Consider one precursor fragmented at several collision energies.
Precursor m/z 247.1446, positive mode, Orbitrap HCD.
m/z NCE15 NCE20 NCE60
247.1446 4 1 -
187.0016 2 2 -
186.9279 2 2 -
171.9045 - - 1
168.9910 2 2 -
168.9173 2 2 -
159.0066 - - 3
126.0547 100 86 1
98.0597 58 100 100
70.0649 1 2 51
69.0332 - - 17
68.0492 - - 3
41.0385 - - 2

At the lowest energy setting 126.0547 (C6H8NO2+) is the base peak; at the highest, 98.0597 (C5H8NO+) is.
- What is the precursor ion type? [M+H]+
- Main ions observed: 126.0547 C6H8NO2+; 98.0597 C5H8NO+; 70.0649 C4H8N+; 69.0332 C4H5O+
- Identify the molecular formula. C14H18N2O2
- Likely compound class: Amino acids, peptides, and analogues
- Candidate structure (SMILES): Cc1cccc(C)c1NC(=O)CN1CCCC1=O
- What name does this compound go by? Nefiracetam
